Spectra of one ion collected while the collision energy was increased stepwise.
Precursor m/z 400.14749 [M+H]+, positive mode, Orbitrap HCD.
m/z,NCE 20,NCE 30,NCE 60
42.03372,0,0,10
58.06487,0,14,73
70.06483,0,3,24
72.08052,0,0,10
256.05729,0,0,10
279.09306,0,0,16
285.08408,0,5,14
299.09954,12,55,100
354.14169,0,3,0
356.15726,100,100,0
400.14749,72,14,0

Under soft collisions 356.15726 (C20H20F2N3O+) leads; under hard collisions 299.09954 (C17H13F2N2O+) leads.
- Identify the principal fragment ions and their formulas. 356.15726 C20H20F2N3O+, 299.09954 C17H13F2N2O+, 285.08408 C16H11F2N2O+, 279.09306 C17H12FN2O+, 72.08052 C4H10N+, 70.06483 C4H8N+, 58.06487 C3H8N+
- Assigned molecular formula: C21H19F2N3O3
- Class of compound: Organoheterocyclic compounds > Quinolines and derivatives > Phenylquinolines
- Molecular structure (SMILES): CN1CCN(c2cc3c(cc2F)c(=O)c(C(=O)O)cn3-c2ccc(F)cc2)CC1
- Identified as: Difloxacin
